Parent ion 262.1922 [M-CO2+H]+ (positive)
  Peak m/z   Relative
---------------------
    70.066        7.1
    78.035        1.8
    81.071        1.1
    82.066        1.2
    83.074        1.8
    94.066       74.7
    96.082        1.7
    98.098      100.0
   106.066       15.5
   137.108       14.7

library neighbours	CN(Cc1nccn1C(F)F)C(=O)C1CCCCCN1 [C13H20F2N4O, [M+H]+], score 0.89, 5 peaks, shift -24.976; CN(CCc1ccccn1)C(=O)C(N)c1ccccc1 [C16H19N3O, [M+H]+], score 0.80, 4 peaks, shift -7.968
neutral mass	305.1739
formula	C16H23N3O3
fragments	106.066 C7H8N+, 98.098 C6H12N+, 94.066 C6H8N+
smiles	CC1CN(C(=O)COc2ccc(CC(N)=O)cc2)CC(C)N1
name	2-{4-[2-(3,5-dimethylpiperazin-1-yl)-2-oxoethoxy]phenyl}acetamide
instrument	Bruker timsTOF Pro 2
collision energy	40 eV
ccs	161.1
